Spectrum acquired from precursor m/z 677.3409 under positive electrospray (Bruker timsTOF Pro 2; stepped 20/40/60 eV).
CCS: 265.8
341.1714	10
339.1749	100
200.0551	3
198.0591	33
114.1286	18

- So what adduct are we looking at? [2M+H]+
- Formula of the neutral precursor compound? C17H26N2O3S
- SMILES: CCS(=O)(=O)c1ccc(NCC(=O)N2CCCCCCC2)cc1
